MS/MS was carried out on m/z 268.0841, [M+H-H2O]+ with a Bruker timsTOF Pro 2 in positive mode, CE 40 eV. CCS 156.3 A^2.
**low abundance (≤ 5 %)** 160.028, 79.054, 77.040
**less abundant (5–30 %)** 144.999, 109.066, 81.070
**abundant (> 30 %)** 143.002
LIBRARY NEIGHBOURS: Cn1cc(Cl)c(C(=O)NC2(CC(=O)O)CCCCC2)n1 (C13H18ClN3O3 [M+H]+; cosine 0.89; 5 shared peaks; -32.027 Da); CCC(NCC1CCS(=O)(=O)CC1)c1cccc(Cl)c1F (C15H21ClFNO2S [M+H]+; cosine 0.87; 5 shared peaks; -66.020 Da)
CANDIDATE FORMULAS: C12H16ClN3O3 (-2.2 ppm), C10H15ClF3N3O (+6.4 ppm), C10H15N5O3S (-7.6 ppm); 32 CHNOPSFCl formulas within 10 ppm
FORMULA: C12H16ClN3O3
FRAGMENTS: 143.002 C5H4ClN2O+; 109.066 C7H9O+; 81.070 C6H9+; 79.054 C6H7+
SMILES: Cn1ncc(Cl)c1C(=O)NCC(CC1CC1)C(=O)O
